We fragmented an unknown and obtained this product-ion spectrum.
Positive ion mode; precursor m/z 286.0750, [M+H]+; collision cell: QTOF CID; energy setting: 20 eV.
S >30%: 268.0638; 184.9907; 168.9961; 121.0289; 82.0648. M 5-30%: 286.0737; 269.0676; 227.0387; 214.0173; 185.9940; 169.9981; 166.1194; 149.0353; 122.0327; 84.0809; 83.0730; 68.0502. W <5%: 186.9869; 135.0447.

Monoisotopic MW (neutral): 285.0671. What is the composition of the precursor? C12H16NO5S+. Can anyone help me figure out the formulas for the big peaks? 268.0638 C12H14NO4S+; 214.0173 C8H8NO4S+; 184.9907 C7H5O4S+; 168.9961 C7H5O3S+; 121.0289 C7H5O2+; 83.0730 C5H9N+; 82.0648 C5H8N+; 68.0502 C4H6N+. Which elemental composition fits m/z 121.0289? C7H5O2+. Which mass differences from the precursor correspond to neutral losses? H2O (water) to 268.0638. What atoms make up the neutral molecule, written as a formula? C12H15NO5S. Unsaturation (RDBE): 6. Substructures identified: carboxylic acid; alcohol; sulfonamide; benzene ring. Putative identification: 4-[(3-ethyl-3-hydroxyazetidin-1-yl)sulfonyl]benzoic acid. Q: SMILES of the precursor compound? CCC1(O)CN(S(=O)(=O)c2ccc(C(=O)O)cc2)C1.
